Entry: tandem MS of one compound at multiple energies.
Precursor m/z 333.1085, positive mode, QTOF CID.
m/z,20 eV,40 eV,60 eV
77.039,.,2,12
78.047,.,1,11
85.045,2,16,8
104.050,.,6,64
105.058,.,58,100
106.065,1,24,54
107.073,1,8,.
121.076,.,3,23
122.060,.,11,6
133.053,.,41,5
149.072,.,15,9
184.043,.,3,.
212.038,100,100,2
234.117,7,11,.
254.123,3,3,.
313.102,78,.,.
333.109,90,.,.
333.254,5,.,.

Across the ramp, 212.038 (C9H10NO3S+) is the base peak at the low end and 105.058 (C7H7N+) at the high end.
Precursor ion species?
[M+H]+
Top-ranked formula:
C14H18F2N2O3S
Please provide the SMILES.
c1(C)ccc(C(=O)NCC2CC(F)(F)C2)cc1NS(C)(=O)=O
